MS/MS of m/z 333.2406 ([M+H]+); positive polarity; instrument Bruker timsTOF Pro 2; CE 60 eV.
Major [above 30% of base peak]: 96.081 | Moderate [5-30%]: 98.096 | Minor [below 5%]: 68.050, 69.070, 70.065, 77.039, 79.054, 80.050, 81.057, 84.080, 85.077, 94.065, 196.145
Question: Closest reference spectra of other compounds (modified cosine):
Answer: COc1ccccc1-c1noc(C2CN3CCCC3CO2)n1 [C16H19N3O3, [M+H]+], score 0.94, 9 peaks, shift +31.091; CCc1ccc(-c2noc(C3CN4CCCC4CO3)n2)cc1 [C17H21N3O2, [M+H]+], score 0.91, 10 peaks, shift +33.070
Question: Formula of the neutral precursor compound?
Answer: C17H28N6O
Question: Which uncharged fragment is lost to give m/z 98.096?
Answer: C11H17N5O
Question: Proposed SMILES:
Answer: O=C1CNCCN1C1CCCN(Cc2nnc3n2CCCCC3)C1
